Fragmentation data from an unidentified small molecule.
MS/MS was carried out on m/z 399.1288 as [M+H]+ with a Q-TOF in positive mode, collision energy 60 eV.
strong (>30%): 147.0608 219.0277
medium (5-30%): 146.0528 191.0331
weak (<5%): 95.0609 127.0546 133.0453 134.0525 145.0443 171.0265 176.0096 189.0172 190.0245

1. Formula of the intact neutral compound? C20H19FN4O2S
2. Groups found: amide; lactam; benzene ring; piperazine; thiophene; pyrazole; aryl fluoride
3. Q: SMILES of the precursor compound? Cc1sc(C(=O)N2CCN(c3cnn(C)c3)C(=O)C2)cc1-c1ccc(F)cc1
